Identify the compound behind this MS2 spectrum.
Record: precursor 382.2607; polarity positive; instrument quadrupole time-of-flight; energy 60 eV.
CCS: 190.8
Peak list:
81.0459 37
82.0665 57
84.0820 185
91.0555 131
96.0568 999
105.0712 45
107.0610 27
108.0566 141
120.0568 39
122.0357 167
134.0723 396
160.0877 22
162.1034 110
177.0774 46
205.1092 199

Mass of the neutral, [M+H]+ basis: 382.2607 - 1.0073 = 381.2534 Da
Candidates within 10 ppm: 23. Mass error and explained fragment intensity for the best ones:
C22H31N5O +1.5 ppm, 100%
C19H32FN5O2 -1.5 ppm, 100%
C20H36N3O2P -2.9 ppm, 91%
C19H35N5OS -7.4 ppm, 100%
Candidate C22H31N5O preferred (+1.5 ppm, RDBE 10); candidates such as C19H32FN5O2 achieve the same coverage only with more heteroatom kinds.
Product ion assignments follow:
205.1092 C10H13N4O+, loss of C12H19N
177.0774 C8H9N4O+, loss of C14H23N
162.1034 C9H12N3+, loss of C13H20N2O
134.0723 C7H8N3+, loss of C15H24N2O
108.0566 C5H6N3+, loss of C17H26N2O
96.0568 C4H6N3+, loss of C18H26N2O
91.0555 C7H7+, loss of C15H25N5O; benzyl/tropylium
84.0820 C5H10N+, loss of C17H22N4O; tetrahydropyridinium (piperidine type)
82.0665 C5H8N+, loss of C17H24N4O
Assign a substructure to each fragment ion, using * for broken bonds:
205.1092 *C(=O)N1CCC(Nc2cccnn2)CC1
162.1034 *CCC(CC*)Nc1cccnn1
108.0566 *C(*)Nc1cccnn1
96.0568 *Nc1cccnn1
Structure: CC(C)C(CNC(=O)N1CCC(Nc2cccnn2)CC1)Cc1ccccc1 (C22H31N5O).
